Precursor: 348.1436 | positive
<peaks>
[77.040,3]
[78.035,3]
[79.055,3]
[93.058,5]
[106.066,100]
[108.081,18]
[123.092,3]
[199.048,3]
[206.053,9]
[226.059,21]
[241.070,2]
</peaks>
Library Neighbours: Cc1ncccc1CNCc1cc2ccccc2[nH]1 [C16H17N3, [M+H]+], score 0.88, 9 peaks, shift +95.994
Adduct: [M+H]+
Formula: C17H16F3N5
Precursor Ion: C17H17F3N5+
Fragments: 226.059 C10H7F3N3+, 206.053 C10H6F2N3+, 108.081 C7H10N+, 106.066 C7H8N+, 78.035 C5H4N+
Groups: secondary amine, benzene ring, pyridine, trifluoromethyl
Smiles: Cc1ncccc1CNC(c1cccc(C(F)(F)F)c1)c1nnc[nH]1
Instrument: Bruker timsTOF Pro 2
Collision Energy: 40 eV
Ccs: 171.8
